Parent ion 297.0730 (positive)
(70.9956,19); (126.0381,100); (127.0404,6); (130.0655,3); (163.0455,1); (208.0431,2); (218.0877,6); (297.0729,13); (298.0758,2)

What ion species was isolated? [M+H]+. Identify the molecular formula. C13H16N2O2S2. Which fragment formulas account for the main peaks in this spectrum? 218.0877 C12H14N2S+; 126.0381 C6H8NS+. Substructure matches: sulfone; aniline nitrogen; benzene ring; thiazole. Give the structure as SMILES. CCc1nc(CNc2ccccc2S(C)(=O)=O)cs1. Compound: N-[(2-ethyl-1,3-thiazol-4-yl)methyl]-2-methanesulfonylaniline. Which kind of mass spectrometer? Bruker timsTOF Pro 2. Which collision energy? 20/40/60 eV combined. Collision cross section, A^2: 160.6.
